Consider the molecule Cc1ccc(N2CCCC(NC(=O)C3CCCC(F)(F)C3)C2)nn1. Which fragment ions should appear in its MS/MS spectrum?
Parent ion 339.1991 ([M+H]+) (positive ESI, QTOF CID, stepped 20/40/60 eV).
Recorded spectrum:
strong (>30%): 176.1189 339.2007
medium (5-30%): 99.0610 122.0719 148.0877 193.1455 319.1936
weak (<5%): 134.0719
